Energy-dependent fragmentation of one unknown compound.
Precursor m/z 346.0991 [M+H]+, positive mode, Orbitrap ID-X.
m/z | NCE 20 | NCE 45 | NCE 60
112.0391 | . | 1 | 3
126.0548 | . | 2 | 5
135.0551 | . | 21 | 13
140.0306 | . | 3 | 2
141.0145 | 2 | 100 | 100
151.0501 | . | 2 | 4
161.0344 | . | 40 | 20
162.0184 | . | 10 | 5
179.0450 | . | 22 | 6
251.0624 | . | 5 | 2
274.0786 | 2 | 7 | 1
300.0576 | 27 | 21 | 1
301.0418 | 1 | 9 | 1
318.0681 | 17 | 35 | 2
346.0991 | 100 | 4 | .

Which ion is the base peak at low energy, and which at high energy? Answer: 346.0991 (C17H14F2N3O3+) and 141.0145 (C7H3F2O+), respectively.
1. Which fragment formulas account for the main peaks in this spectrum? 318.0681 C15H10F2N3O3+; 300.0576 C15H8F2N3O2+; 161.0344 C8H5N2O2+; 141.0145 C7H3F2O+; 135.0551 C7H7N2O+
2. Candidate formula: C17H13F2N3O3
3. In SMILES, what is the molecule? CCOC(=O)c1cnn2ccc(NC(=O)c3c(F)cccc3F)cc12
